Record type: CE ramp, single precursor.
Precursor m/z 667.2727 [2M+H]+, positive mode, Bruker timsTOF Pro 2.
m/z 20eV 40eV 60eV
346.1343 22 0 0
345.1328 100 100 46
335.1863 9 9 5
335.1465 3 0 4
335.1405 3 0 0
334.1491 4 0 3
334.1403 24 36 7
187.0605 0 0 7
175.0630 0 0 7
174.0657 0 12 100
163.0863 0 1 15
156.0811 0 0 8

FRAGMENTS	334.1403 C17H16N7O+; 174.0657 C9H8N3O+
FORMULA	C17H15N7O
SMILES	Cn1ncc(C(=O)Nc2ccc(-c3nnc[nH]3)cc2)c1-n1cccc1
NAME	1-methyl-5-(1H-pyrrol-1-yl)-N-[4-(4H-1,2,4-triazol-3-yl)phenyl]-1H-pyrazole-4-carboxamide
